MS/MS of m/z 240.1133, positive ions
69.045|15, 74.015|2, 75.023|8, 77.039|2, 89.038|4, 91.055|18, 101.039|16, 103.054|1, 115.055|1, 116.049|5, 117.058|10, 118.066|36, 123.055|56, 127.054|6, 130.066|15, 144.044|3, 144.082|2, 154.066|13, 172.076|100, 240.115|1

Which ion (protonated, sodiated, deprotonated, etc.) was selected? [M+H]+
What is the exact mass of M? 239.1059
Top-ranked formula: C14H13N3O
Which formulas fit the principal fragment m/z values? 172.076 C11H10NO+; 123.055 C6H7N2O+; 118.066 C8H8N+; 101.039 C8H5+; 69.045 C3H5N2+
Equivalents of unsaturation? 10
Deduced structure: C#Cc1cccc(NC(=O)CCn2cccn2)c1
Instrument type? Bruker timsTOF Pro 2
Energy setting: stepped 20/40/60 eV
CCS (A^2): 157.2
